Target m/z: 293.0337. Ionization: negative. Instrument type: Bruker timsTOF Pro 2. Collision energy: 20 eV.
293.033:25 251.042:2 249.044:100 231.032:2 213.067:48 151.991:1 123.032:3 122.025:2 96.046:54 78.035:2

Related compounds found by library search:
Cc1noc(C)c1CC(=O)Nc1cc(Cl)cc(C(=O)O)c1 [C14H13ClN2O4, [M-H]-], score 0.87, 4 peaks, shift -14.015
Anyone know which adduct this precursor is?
[M-H]-
Molecule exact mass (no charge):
294.0407
Which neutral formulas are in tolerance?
C12H11FN4S2 (+0.2 ppm), C8H8F2N4O6 (-0.7 ppm), C13H11ClN2O4 (+0.8 ppm), C11H7F5N2O2 (-6.1 ppm); 69 CHNOPSFCl formulas within 10 ppm
So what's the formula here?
C13H11ClN2O4
Major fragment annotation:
249.044 C12H10ClN2O2-, 213.067 C12H9N2O2-, 96.046 C5H6NO-
Structure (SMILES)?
Cc1nc(C)c(C(=O)Nc2cc(Cl)cc(C(=O)O)c2)o1
